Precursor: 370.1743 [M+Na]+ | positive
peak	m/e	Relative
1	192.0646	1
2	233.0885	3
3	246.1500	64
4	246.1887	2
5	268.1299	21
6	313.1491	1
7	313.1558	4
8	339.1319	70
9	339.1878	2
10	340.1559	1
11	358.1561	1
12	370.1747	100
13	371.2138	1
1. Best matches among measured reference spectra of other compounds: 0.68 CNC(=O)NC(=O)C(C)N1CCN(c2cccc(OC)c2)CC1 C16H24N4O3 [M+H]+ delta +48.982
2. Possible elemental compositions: C18H25N3O4 (+1.7 ppm), C12H27F2N3O6 (-4.9 ppm), C13H23F2N7O2 (-8.8 ppm), C23H25NO2 (-9.9 ppm), C10H26FN5O7 (+9.9 ppm); 35 CHNOPSFCl formulas within 10 ppm
3. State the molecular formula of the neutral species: C18H25N3O4
4. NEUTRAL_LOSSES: CH5N (methylamine) to 339.1319
5. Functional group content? amide, imide, tertiary amine, urea, benzene ring
6. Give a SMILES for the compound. CNC(=O)NC(=O)C(C)N1Cc2ccccc2OC2(CCOCC2)C1
7. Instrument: Bruker timsTOF Pro 2
8. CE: 20 eV
9. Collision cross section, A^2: 189.3
